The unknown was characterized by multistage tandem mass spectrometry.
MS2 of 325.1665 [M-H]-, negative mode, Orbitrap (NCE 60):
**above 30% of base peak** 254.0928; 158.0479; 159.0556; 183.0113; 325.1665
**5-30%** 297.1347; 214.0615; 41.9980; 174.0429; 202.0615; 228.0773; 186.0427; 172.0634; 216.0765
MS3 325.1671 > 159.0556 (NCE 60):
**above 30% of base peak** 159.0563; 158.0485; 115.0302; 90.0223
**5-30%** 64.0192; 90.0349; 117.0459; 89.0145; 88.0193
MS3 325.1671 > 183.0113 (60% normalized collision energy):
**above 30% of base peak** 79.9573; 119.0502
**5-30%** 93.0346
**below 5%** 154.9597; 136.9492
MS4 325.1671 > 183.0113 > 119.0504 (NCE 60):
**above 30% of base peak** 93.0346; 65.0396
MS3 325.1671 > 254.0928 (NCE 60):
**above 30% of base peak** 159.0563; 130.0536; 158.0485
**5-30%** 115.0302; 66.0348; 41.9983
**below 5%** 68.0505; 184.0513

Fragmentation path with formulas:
C18H21N4O2- -(C9H14N2O)-> C9H7N2O-
C18H21N4O2- -(C4H9N)-> C14H12N3O2-
Formula: C18H22N4O2
Smiles: Cc1ccc2c(=O)c(C(=O)N3CCC(N4CCCC4)C3)c[nH]c2n1
